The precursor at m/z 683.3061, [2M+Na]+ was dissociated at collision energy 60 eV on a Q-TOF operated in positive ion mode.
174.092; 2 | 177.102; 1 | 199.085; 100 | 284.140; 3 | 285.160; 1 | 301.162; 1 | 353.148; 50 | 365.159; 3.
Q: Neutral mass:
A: 330.1580
Q: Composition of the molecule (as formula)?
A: C18H22N2O4
Q: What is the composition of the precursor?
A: C36H44N4NaO8+
Q: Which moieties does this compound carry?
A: carboxylic acid; amide; lactam; benzene ring
Q: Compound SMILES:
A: O=C(CC1(C(=O)O)CCCC1)Nc1cccc(N2CCCC2=O)c1
